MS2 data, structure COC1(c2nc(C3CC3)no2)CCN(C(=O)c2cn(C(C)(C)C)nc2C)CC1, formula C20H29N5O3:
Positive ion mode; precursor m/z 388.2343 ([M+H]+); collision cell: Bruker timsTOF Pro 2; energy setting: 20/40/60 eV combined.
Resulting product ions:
<pre>
388.235: 156 C20H30N5O3+,
332.173: 198 C16H22N5O3+,
300.146: 31 C15H18N5O2+,
224.140: 81 C11H18N3O2+,
192.114: 89 C10H14N3O+,
165.104: 493 C9H13N2O+,
109.041: 999 C5H5N2O+
</pre>
Ion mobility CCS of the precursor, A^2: 205.8
